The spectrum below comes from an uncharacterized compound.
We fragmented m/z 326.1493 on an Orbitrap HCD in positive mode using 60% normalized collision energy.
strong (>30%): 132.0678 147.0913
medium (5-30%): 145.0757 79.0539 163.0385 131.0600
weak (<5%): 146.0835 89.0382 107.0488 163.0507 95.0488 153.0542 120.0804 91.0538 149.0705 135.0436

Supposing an [M+H]+ ion, M works out to 326.1493 - 1.0073 = 325.1420 Da.
5 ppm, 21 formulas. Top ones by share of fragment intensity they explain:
C16H21F2N3S -1.2 ppm, 95%
C12H20N7O2P +1.3 ppm, 91%
C18H19N3O3 -1.9 ppm, 99%
C11H16FN9O2 +2.8 ppm, 91%
C11H19N9OS -4.0 ppm, 91%
The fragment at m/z 107.0488 argues against C16H21F2N3S, since only C18H19N3O3 gives a fit, namely C7H7O+.
Assigned: C18H19N3O3; ppm error -1.9; rings + double bonds 11.
Subformula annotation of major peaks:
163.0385 C9H7O3+, loss of C9H13N3
147.0913 C9H11N2+, loss of C9H9NO3
145.0757 C9H9N2+, loss of C9H11NO3
132.0678 C8H8N2+, loss of C10H12NO3
79.0539 C6H7+, loss of C12H13N3O3
Rough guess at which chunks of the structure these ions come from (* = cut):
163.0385 *C(=O)c1ccc(CC(=O)O)cc1
147.0913 *C(c1nccc(C)n1)C1CC1
145.0757 *C(c1nccc(C)n1)C1CC1
132.0678 *c1ccnc(C(*)C2CC2)n1
Verdict: Cc1ccnc(C(NC(=O)c2ccc(CC(=O)O)cc2)C2CC2)n1 (formula C18H19N3O3).
